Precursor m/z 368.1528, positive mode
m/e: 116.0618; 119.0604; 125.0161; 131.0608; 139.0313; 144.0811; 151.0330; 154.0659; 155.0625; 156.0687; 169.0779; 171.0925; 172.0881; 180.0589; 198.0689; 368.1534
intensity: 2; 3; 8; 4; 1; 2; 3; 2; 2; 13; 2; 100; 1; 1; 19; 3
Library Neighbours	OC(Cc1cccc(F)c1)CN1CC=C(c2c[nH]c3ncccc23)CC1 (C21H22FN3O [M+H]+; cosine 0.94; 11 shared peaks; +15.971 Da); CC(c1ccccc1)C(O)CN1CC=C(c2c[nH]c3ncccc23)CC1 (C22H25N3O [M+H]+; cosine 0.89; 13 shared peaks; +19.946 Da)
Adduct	[M+H]+
Formula	C21H22ClN3O
Groups	alcohol, tertiary amine, benzene ring, pyridine, aryl chloride
Smiles	OC(Cc1cccc(Cl)c1)CN1CC=C(c2c[nH]c3ncccc23)CC1
Instrument	Bruker timsTOF Pro 2
Collision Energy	stepped 20/40/60 eV
Ccs	192.9
